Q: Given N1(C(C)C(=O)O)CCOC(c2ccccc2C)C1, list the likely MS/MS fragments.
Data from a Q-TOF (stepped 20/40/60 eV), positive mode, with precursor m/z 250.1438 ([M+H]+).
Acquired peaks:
M/Z | Int. | Ion
----- | ----- | -----
88.0758 | 6 | C4H10NO+
91.0544 | 21 | C7H7+
105.0701 | 10 | C8H9+
115.0545 | 27 | C9H7+
116.0636 | 14 | C9H8+
117.0690 | 37 | C9H9+
119.0857 | 9 | C9H11+
128.0622 | 9 | C10H8+
129.0693 | 8 | C10H9+
130.0657 | 40 | C9H8N+
131.0731 | 42 | C9H9N+
133.0885 | 6 | C9H11N+
134.0959 | 5 | C9H12N+
144.0813 | 32 | C10H10N+
146.0967 | 87 | C10H12N+
160.1119 | 10 | C11H14N+
177.1154 | 100 | C11H15NO+
204.1385 | 10 | C13H18NO+
250.1442 | 68 | C14H20NO3+
CCS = 157.3
